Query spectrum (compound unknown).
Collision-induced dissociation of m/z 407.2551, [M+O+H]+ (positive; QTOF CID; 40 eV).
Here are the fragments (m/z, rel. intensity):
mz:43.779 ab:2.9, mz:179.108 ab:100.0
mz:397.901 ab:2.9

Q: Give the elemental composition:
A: C22H34N2O4
Q: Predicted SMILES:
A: COc1ccc(C(C)(C)C(=O)N2CCN(CC3CCOCC3)CC2)cc1OC
